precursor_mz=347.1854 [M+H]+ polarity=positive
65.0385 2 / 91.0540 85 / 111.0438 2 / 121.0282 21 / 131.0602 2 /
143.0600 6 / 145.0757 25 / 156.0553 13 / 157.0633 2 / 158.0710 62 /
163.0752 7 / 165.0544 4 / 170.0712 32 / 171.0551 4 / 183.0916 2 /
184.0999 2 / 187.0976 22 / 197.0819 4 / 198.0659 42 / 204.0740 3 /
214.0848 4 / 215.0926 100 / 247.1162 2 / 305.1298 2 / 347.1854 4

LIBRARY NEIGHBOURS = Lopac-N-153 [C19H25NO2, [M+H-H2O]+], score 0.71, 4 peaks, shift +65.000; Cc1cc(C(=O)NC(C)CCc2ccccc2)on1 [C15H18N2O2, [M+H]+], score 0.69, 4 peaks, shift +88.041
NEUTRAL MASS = 346.1794
CANDIDATE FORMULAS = C11H20F2N10O (-2.4 ppm), C13H29ClF2N4S (+3.4 ppm), C21H22N4O (-3.6 ppm), C21H27FOS (+4.2 ppm); 23 CHNOPSFCl formulas within 5 ppm
FORMULA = C21H22N4O
RDBE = 13
GROUPS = benzene ring, imidazole
SMILES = CC(CCc1ccccc1)N1CC(O)=C(c2nc3ccccc3[nH]2)C1=N
INSTRUMENT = Orbitrap ID-X
COLLISION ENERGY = NCE 60%
